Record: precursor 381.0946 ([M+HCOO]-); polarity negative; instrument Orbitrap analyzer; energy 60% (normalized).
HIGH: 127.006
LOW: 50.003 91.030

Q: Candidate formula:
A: C13H16ClF3N4O
Q: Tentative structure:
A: O=C(NCC1CCN(CC(F)(F)F)C1)Nc1cncc(Cl)c1
